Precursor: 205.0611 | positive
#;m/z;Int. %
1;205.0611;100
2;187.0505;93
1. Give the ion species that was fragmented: [M+H]+
2. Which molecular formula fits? C10H8N2O3
3. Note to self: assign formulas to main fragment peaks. 187.0505 C10H7N2O2+
4. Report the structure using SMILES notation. O=C(O)c1cc(-n2ccnc2)ccc1O
5. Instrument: Orbitrap ID-X
6. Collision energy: 20% (normalized)
